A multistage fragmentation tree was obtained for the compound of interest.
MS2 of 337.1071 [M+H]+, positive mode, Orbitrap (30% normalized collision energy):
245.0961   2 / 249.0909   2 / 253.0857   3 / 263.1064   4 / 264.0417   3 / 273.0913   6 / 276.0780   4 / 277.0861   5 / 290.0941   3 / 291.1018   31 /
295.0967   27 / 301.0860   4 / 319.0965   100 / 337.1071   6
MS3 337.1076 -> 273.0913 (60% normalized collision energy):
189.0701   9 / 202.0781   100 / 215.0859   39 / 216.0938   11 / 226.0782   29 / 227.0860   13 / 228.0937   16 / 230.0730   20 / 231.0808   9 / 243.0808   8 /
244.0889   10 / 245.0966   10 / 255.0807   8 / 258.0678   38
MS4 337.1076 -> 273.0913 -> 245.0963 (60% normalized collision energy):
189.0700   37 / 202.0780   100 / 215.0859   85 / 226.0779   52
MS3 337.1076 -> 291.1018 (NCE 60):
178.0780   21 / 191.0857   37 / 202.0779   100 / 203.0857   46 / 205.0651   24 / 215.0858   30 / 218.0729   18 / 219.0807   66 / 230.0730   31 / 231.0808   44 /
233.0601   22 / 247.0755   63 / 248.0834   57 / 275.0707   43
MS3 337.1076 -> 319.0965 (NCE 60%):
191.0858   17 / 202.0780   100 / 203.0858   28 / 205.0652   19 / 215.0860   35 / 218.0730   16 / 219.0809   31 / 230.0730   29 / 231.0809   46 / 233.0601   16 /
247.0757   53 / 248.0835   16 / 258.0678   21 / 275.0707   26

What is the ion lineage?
C20H17O5+ -(CH4O3)-> C19H13O2+ -(CO)-> C18H13O+
C20H17O5+ -(CH2O2)-> C19H15O3+
C20H17O5+ -(H2O)-> C20H15O4+
- Neutral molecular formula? C20H16O5
- NP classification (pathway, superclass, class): Polyketides > Polycyclic aromatic polyketides
- Known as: 8-O-methyltetrangomycin
- Structural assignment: COc1cccc2c1C(=O)c1ccc3c(c1C2=O)C(=O)CC(C)(O)C3
- Which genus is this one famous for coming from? Streptomyces
